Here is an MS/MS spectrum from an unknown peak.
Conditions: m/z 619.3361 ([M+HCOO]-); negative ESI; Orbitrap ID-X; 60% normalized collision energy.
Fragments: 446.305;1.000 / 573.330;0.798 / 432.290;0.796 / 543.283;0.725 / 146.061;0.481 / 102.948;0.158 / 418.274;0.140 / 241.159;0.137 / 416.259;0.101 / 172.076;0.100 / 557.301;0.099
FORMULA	C33H45F3N2O3
SMILES	CC1(C)CCC2(C(=O)NCC(F)(F)F)CCC3(C)C(C(=O)CC4C5(C)C=C(C#N)C(=O)C(C)(C)C5CCC43C)C2C1
NAME	CDDO-dhTFEA
